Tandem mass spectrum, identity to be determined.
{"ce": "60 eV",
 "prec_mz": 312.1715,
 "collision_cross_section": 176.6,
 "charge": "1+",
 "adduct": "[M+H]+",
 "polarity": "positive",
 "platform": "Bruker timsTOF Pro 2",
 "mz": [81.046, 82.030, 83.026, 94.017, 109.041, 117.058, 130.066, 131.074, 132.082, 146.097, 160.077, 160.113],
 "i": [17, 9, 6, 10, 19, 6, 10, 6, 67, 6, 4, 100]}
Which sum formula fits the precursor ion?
C18H22N3O2+
Which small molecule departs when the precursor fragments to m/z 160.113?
C7H8N2O2
Determine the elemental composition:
C18H21N3O2
Compound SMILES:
COc1ccc(C(=O)N2CCCc3cc(C(C)C)ccc32)nn1
